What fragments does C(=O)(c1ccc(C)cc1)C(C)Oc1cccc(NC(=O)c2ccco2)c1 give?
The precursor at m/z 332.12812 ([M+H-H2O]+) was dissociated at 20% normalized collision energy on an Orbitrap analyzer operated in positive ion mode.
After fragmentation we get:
88.07507:6 95.01215:100[C5H3O2+] 236.10645:2[C16H14NO+] 237.11430:11[C16H15NO+] 264.10159:23[C17H14NO2+] 332.12768:67[C21H18NO3+]
